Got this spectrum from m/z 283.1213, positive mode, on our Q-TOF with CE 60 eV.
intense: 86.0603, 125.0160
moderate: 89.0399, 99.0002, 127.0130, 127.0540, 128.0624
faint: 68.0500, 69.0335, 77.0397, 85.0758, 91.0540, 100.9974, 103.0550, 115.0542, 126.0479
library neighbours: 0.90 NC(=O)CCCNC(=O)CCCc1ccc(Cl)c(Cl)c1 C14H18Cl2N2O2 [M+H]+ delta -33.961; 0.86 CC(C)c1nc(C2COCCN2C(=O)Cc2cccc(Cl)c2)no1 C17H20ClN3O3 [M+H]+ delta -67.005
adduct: [M+H]+
formula: C14H19ClN2O2
diagnostic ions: 125.0160 = chlorobenzyl, 77.0397 = phenyl
smiles: c1(CCCC(=O)NCCCC(N)=O)ccc(Cl)cc1
